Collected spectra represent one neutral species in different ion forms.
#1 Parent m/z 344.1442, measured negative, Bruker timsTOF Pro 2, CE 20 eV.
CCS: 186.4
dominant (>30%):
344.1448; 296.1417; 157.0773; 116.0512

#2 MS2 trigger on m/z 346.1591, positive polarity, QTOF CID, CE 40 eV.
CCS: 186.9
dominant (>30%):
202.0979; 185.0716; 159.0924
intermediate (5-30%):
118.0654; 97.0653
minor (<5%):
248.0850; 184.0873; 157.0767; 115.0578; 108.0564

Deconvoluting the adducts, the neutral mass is 345.1515 from 344.1442 as [M-H]-, 345.1518 from 346.1591 as [M+H]+.
Write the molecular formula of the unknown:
C18H23N3O2S
Peak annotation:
from the [M+H]+ precursor, 248.0850 C12H14N3OS+; 202.0979 C11H12N3O+; 185.0716 C11H9N2O+; 159.0924 C10H11N2+; 97.0653 C6H9O+
Write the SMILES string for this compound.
CSC1(CNC(=O)c2cc(C)n(-c3ccccc3)n2)CCOCC1
